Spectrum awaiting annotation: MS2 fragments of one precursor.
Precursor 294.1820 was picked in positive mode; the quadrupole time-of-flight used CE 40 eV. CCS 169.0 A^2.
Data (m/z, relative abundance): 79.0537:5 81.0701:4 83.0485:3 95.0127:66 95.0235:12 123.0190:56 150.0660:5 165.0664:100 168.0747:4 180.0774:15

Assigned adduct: [M+H]+. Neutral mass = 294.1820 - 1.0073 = 293.1747 Da.
Filtering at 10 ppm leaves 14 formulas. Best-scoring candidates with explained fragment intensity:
C15H23N3O3 +2.7 ppm, 99%
C13H28NO4P -3.0 ppm, 66%
C14H28ClNO3 -3.6 ppm, 64%
C10H24ClN7O +5.6 ppm, 92%
Top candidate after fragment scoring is C15H23N3O3 at +2.7 ppm with RDBE 6.
Interpretation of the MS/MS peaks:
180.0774 C8H10N3O2+, loss of C7H14O
165.0664 C8H9N2O2+, loss of C7H15NO
123.0190 C5H3N2O2+, loss of C10H21NO
95.0235 C4H3N2O+, loss of C11H21NO2
79.0537 C6H7+, loss of C9H17N3O3
Suggested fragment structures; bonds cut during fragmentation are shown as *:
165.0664 *C(=O)c1ccc(=O)n(CCC)n1
123.0190 *C(=O)c1ccc(=O)n(*)n1
95.0235 *c1ccc(=O)n(*)n1
Hence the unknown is CCCn1nc(C(=O)N(CC)CC2CCOC2)ccc1=O, corresponding to C15H23N3O3.
